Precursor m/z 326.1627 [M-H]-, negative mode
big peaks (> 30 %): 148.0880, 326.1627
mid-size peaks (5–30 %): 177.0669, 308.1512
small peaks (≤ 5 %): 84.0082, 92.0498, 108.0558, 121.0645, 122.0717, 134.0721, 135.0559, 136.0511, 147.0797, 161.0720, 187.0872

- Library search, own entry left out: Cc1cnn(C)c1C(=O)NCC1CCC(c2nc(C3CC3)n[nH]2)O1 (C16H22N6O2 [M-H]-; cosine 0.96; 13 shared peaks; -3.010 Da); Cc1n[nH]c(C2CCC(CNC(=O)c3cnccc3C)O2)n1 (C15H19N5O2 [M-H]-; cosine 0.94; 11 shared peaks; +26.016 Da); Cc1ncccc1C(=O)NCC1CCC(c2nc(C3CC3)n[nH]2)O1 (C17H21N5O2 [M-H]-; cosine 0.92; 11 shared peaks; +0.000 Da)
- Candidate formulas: C17H21N5O2 (+1.4 ppm), C10H26FN7S2 (+7.5 ppm), C17H26FNO2S (+9.6 ppm), C12H19F2N9 (-9.7 ppm); 30 CHNOPSFCl formulas within 10 ppm
- Molecular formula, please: C17H21N5O2
- Which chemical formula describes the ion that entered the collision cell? C17H20N5O2-
- SMILES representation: C1(c2n[nH]c(C3CCC(CNC(=O)c4cnccc4C)O3)n2)CC1
- Which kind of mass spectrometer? Bruker timsTOF Pro 2
- Collision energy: stepped 20/40/60 eV
- Collision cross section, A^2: 178.7
